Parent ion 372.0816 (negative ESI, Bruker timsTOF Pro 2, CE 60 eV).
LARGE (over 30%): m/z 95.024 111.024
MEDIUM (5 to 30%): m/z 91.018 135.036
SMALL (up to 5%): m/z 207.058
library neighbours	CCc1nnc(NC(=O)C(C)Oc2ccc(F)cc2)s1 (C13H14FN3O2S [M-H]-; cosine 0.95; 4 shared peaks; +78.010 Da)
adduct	[M-H]-
formula	C18H16FN3O3S
smiles	COc1ccc(-c2nsc(NC(=O)C(C)Oc3ccc(F)cc3)n2)cc1
